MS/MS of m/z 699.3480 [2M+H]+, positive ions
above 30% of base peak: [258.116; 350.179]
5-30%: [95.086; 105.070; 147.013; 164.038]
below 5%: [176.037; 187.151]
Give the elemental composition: C19H27NO3S. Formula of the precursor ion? C38H55N2O6S2+. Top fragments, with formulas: 350.179 C19H28NO3S+; 258.116 C12H20NO3S+; 164.038 C5H10NO3S+; 105.070 C8H9+; 95.086 C7H11+. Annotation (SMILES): C1CCCC(CNC(=O)C2CCS(=O)(=O)C2)(c2ccccc2C)C1. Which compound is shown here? N-{[1-(2-methylphenyl)cyclohexyl]methyl}-1,1-dioxo-1lambda6-thiolane-3-carboxamide. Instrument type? Bruker timsTOF Pro 2. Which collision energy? 20/40/60 eV combined. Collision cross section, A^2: 261.0.
